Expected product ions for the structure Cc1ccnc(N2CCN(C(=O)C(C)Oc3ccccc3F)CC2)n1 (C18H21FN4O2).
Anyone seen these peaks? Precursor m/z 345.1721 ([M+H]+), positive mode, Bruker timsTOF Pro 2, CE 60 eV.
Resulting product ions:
[75.0232, 9] = C6H3+, [80.0500, 5] = C5H6N+, [91.0549, 31], [93.0454, 31], [94.0659, 6],
[95.0299, 28] = C6H4F+, [95.0609, 4] = C5H7N2+, [98.0608, 9] = C5H8NO+, [109.0455, 29] = C7H6F+, [110.0721, 44],
[111.0611, 10] = C7H8F+, [119.0531, 7], [122.0721, 68], [134.0721, 100], [136.0878, 53],
[139.0566, 15] = C8H8FO+, [148.0869, 5] = C8H10N3+, [160.0880, 6], [162.1033, 19], [163.1000, 6]
CCS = 172.6
